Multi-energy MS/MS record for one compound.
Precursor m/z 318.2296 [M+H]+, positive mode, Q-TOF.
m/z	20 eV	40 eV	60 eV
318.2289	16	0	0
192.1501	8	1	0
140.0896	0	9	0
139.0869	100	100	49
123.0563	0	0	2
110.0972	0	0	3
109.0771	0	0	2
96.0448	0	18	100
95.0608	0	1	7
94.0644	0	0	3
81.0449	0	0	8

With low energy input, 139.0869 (C7H11N2O+) is the prominent product ion; with high energy input, 96.0448 (C5H6NO+) is.
Q: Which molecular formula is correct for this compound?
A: C17H27N5O
Q: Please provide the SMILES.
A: Cc1cc(CN(C)CC2CCCN(C)C2c2ccnn2C)no1
